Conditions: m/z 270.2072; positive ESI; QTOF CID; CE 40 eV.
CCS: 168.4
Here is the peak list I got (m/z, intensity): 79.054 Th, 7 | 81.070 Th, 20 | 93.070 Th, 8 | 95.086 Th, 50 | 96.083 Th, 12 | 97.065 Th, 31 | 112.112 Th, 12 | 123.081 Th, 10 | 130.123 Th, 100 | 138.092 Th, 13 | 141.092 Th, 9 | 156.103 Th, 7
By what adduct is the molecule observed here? [M+H]+. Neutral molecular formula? C15H27NO3. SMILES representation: C1CCCOC1CCC(=O)N1CCC(CCO)CC1.
